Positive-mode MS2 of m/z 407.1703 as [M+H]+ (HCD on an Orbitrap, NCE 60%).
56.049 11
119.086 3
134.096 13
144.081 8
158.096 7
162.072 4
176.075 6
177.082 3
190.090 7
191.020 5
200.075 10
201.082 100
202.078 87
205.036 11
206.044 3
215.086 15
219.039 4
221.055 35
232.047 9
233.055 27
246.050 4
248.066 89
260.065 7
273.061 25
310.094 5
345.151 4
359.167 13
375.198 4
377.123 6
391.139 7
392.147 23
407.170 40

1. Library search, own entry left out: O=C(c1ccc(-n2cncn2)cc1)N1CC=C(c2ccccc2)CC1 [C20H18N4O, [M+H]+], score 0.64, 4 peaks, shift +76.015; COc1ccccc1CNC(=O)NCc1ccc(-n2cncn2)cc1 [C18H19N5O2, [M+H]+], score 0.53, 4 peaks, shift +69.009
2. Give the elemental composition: C23H23FN4S
3. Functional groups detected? aniline nitrogen; benzene ring; imidazole; thiazole; aryl fluoride
4. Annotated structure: CCc1cc(Nc2nc(-c3ccc(-n4cnc(C)c4)c(F)c3)cs2)c(C)cc1C
